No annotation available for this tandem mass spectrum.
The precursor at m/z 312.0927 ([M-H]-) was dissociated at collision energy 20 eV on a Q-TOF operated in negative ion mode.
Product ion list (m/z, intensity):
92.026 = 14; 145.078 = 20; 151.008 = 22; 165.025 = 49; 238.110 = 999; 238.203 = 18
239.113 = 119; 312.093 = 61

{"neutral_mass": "313.0997", "formula": "C15H15N5OS", "groups": "amide; nitrile; thioether; benzene ring; pyrimidine", "smiles": "Nc1nc(SCC(=O)Nc2ccc(C)c(C)c2)ncc1C#N"}
